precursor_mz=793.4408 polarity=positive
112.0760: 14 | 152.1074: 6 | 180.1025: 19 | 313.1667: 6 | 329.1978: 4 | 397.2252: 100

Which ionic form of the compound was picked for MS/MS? [2M+H]+. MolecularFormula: C22H28N4O3. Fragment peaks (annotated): 397.2252 C22H29N4O3+, 180.1025 C10H14NO2+, 112.0760 C6H10NO+. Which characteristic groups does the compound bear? amide; benzene ring; piperidine. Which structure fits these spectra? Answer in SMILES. CC(C)(C)c1nc(-c2ccc(NC(=O)C3CCN(C(=O)C4CC4)CC3)cc2)no1. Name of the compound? N-[4-(5-tert-butyl-1,2,4-oxadiazol-3-yl)phenyl]-1-cyclopropanecarbonylpiperidine-4-carboxamide. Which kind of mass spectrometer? Bruker timsTOF Pro 2. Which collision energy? stepped 20/40/60 eV. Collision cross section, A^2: 291.1.
